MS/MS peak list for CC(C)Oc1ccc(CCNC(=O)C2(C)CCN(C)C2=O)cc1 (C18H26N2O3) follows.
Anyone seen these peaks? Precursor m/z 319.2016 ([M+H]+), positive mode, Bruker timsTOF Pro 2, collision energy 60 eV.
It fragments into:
121.0652|0.75
112.0762|0.07
103.0545|0.92
102.0461|0.02
93.0701|0.40
91.0545|0.62
84.0807|0.07
77.0385|1.00
